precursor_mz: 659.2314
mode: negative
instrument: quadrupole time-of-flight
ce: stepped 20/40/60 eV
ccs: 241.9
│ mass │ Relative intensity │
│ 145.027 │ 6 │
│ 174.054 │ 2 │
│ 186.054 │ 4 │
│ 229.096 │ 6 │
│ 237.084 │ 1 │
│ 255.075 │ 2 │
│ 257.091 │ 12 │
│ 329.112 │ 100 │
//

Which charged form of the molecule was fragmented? [2M-H]-. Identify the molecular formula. C15H17F3N2O3. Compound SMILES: O=C(O)CCN1CCN(C(=O)c2ccc(C(F)(F)F)cc2)CC1. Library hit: 3-{4-[4-(trifluoromethyl)benzoyl]piperazin-1-yl}propanoic acid.
